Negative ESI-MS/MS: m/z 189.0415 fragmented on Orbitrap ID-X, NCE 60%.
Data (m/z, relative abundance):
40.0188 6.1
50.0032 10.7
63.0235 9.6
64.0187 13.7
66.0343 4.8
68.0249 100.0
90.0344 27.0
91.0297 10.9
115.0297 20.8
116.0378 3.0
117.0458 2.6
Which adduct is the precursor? [M-H]-. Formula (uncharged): C8H6N4O2. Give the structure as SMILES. O=C(O)c1cncc(-n2ccnn2)c1.
